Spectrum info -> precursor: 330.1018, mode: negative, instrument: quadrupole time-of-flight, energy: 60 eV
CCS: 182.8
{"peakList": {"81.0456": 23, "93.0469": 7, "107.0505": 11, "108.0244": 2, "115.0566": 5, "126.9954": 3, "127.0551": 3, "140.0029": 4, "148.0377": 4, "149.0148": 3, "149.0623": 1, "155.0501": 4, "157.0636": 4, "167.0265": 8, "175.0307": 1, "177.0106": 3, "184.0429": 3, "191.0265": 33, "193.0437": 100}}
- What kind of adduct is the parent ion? [M-H]-
- Which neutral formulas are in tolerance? C17H18ClN3O2 (+1.0 ppm), C13H16F3N5S (+3.7 ppm), C15H14F5N3 (-5.2 ppm), C13H24Cl2FNO3 (-8.0 ppm); 59 CHNOPSFCl formulas within 10 ppm
- Molecular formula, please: C17H18ClN3O2
- Write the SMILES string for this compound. Cc1[nH]cnc1CNC(=O)C1CC12CCOc1ccc(Cl)cc12
